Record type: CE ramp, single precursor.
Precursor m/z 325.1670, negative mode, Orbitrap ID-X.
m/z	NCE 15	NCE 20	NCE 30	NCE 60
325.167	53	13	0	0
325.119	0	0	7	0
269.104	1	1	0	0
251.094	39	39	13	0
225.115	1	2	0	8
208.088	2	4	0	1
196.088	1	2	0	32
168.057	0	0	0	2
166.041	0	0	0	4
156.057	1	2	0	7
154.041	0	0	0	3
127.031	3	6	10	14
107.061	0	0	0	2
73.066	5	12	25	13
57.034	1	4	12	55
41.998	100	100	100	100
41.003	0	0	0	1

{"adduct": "[M-H]-", "fragments": "73.066 C4H9O-; 57.034 C3H5O-; 41.998 CNO-", "formula": "C15H23FN4O3", "smiles": "Cc1nc(N(C)CC2CN(C(=O)OC(C)(C)C)C2)[nH]c(=O)c1F"}
